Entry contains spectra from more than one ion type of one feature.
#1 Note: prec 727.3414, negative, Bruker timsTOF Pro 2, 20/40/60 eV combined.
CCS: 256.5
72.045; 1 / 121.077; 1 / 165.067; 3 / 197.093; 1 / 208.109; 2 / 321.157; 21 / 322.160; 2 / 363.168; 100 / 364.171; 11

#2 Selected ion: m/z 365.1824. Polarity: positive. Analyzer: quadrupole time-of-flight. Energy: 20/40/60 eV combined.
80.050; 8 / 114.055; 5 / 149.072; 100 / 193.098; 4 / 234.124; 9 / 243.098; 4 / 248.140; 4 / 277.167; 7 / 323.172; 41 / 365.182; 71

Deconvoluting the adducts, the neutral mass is 364.1743 from 727.3414 as [2M-H]-; 364.1751 from 365.1824 as [M+H]+.
Formula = C17H24N4O5
Fragments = from the [2M-H]- precursor, 363.168 C17H23N4O5-; 321.157 C15H21N4O4-
Smiles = c1c(C(=O)N2CCOC(CN(CC(=O)O)C(C)=O)C2)nn(C)c1C1CC1
